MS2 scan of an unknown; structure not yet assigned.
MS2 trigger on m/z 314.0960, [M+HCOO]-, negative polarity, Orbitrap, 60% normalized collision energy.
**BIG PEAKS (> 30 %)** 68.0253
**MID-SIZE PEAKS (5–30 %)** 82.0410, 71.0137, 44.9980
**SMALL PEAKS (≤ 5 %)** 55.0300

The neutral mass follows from [M+HCOO]- as 314.0960 - 44.9982 = 269.0978 Da.
Accurate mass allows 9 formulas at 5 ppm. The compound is C12H13F2N3O2 (+0.8 ppm, 7 rings plus double bonds).
So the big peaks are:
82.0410 C3H4N3-, loss of C10H10F2O4
71.0137 C3H3O2-, loss of C10H11F2N3O2
68.0253 C2H2N3-, loss of C11H12F2O4
Proposed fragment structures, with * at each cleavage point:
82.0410 *Cn1cncn1
71.0137 *C(*)(O)C(C)O
68.0253 *n1cncn1
Best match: n1(CC(O)(c2ccc(F)cc2F)C(C)O)cncn1 [C12H13F2N3O2]
The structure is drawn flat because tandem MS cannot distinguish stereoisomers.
